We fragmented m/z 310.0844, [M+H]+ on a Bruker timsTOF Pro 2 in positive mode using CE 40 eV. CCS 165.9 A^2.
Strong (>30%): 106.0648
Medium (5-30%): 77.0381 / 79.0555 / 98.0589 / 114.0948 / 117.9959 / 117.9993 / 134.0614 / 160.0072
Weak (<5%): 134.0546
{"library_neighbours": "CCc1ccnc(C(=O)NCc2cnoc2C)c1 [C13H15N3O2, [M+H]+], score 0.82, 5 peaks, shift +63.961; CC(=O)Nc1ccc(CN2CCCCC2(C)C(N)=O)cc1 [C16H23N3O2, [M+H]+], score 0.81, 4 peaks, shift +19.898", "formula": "C13H15N3O4S", "smiles": "Cc1noc(C)c1S(=O)(=O)NC(C(N)=O)c1ccccc1"}
